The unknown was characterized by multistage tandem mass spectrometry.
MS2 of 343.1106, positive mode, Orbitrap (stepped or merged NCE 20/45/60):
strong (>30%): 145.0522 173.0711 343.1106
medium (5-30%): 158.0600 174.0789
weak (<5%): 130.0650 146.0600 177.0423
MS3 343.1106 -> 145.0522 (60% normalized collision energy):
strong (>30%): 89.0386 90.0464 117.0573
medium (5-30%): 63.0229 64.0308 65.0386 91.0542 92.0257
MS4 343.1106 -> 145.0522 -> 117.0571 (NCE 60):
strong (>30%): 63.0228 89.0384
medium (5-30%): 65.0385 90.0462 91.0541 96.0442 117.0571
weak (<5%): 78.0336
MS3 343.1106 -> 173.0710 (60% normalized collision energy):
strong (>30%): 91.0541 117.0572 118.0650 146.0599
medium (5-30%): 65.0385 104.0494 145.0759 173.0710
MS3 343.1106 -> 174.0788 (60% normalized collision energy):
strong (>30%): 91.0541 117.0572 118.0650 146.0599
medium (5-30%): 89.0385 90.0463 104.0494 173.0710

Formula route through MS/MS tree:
C18H19N2O3S+ -(C9H12NO2S)-> C9H7NO+ -(CO)-> C8H7N+
C18H19N2O3S+ -(C8H10O2S)-> C10H9N2O+
C18H19N2O3S+ -(C8H9O2S)-> C10H10N2O+
1. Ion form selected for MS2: [M+H]+
2. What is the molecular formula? C18H18N2O3S
3. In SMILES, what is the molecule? Cc1ccc(S(=O)(=O)NCc2cncc(-c3ccco3)c2)cc1C
